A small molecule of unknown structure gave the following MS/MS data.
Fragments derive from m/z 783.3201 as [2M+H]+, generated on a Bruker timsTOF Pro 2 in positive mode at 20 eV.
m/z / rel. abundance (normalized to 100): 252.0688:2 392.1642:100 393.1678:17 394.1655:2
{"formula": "C19H25N3O4S", "smiles": "CC(C)c1cc(CNS(=O)(=O)C2CCCN(C(=O)c3ccccc3)C2)on1"}
